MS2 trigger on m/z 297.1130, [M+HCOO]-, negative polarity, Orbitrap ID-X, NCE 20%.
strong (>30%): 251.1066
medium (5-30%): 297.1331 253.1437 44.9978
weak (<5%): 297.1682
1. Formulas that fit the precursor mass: C7H14F2N6O2 (+0.7 ppm), C17H16O2 (-0.9 ppm), C9H20N2O4S (+1.7 ppm), C11H22Cl2N2 (-4.8 ppm); 10 CHNOPSFCl formulas within 5 ppm
2. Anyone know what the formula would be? C17H16O2
3. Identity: (-)-nyasol
4. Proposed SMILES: C=CC(C=Cc1ccc(O)cc1)c1ccc(O)cc1
5. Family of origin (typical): Asparagaceae
